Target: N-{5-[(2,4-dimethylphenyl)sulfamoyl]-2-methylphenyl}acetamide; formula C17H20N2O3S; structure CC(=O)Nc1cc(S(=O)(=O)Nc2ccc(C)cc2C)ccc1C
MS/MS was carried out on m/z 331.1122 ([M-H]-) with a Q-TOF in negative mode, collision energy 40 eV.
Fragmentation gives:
mz,intensity
147.0690,999
105.0589,125
212.0396,70
132.0460,55
169.0207,50
193.0201,45
170.0270,35
129.0588,32
120.0817,31
225.1399,25
106.0665,22
Collision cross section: 178.7
